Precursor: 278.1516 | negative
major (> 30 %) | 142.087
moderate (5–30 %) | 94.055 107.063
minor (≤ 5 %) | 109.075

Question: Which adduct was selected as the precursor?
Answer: [M-H]-
Question: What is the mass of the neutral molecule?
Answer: 279.1583
Question: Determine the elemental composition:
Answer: C14H21N3O3
Question: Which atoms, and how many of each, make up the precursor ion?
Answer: C14H20N3O3-
Question: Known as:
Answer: 2-{1-[2-(3,5-dimethyl-1H-pyrazol-4-yl)acetyl]piperidin-2-yl}acetic acid
Question: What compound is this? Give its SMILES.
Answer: Cc1n[nH]c(C)c1CC(=O)N1CCCCC1CC(=O)O
Question: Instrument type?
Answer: Bruker timsTOF Pro 2
Question: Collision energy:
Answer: 60 eV
Question: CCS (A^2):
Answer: 167.7
